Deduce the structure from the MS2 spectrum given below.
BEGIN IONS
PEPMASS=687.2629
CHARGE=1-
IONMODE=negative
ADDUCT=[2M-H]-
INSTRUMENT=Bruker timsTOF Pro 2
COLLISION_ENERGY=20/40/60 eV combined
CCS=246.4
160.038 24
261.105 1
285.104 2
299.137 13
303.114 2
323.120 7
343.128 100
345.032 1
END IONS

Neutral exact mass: 344.1348
Neutral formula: C16H19F3N2O3
What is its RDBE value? 7
Canonical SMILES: Cc1ncc(C(F)(F)F)cc1C(=O)N1CCCC(CC(=O)O)CC1
Known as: 2-{1-[2-methyl-5-(trifluoromethyl)pyridine-3-carbonyl]azepan-4-yl}acetic acid
